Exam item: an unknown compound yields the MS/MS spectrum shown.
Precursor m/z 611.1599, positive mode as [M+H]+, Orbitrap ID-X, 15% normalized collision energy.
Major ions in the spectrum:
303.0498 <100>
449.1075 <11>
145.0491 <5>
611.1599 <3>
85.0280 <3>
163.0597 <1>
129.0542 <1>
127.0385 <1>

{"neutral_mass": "610.1534", "formula": "C27H30O16", "rdbe": "13", "groups": "phenol, alcohol, glycoside, benzene ring", "name": "Rhodiosin", "smiles": "CC1OC(Oc2cc(O)c3c(=O)c(O)c(-c4ccc(O)cc4)oc3c2O)C(O)C(OC2OC(CO)C(O)C(O)C2O)C1O", "main_genus": "Rhodiola"}
